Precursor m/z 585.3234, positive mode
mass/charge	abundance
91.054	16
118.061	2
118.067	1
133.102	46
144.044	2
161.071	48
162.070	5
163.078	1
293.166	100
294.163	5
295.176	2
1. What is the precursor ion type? [2M+H]+
2. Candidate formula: C19H20N2O
3. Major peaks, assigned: 293.166 C19H21N2O+, 161.071 C9H9N2O+, 133.102 C10H13+
4. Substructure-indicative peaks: 91.054 = benzyl/tropylium
5. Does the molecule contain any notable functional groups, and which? amide; benzene ring; indole
6. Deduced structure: CC(C)C(NC(=O)c1c[nH]c2ccccc12)c1ccccc1
7. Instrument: Bruker timsTOF Pro 2
8. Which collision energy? 40 eV
9. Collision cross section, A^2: 237.4
